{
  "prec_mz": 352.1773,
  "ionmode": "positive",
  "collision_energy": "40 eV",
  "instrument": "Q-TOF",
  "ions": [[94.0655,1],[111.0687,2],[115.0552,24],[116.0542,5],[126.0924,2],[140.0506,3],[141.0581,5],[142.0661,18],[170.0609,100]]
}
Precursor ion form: [M+H]+. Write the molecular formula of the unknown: C19H21N5O2. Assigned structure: COC1CN(C(=O)c2ccc(C3(C#N)CC3)cc2)CC1c1cn(C)nn1.
